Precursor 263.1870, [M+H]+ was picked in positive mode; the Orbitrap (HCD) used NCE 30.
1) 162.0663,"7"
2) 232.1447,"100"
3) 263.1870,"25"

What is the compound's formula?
C14H22N4O
Note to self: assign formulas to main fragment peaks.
232.1447 C13H18N3O+; 162.0663 C8H8N3O+
Output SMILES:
O=C(NC)Nc1cnc(N2CCCCC2C)c(C)c1
